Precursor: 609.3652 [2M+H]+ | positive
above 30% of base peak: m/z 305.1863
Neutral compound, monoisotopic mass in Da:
304.1787
Provide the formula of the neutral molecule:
C17H24N2O3
Determine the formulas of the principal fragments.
305.1863 C17H25N2O3+
Instrument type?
Bruker timsTOF Pro 2
CE:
20 eV
CCS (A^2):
251.2
